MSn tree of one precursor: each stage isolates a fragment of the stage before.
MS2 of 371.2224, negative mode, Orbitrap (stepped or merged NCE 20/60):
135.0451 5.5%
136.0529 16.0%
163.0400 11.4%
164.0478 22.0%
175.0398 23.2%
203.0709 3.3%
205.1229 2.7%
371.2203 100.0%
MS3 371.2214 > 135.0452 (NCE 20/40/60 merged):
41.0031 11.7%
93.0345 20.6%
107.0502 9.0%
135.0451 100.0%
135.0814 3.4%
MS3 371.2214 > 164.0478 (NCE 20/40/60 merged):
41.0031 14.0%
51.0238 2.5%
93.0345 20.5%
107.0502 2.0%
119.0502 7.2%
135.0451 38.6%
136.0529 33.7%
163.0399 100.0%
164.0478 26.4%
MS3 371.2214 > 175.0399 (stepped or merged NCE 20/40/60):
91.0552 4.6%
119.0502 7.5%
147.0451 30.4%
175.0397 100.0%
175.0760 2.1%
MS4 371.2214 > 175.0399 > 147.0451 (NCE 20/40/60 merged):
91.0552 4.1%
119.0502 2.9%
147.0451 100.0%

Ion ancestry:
C23H31O4- -(C15H24O2)-> C8H7O2-
C23H31O4- -(C14H23O)-> C9H8O3-
Ionized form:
[M-H]-
Chemical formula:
C23H32O4
What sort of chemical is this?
Organic oxygen compounds > Organooxygen compounds > Carbonyl compounds
SMILES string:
CC(=CCc1c(O)cc(C)c(C=O)c1O)CCC1(C)C(C)CCC(=O)C1C
Can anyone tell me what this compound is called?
LL-Z1272.Episilon
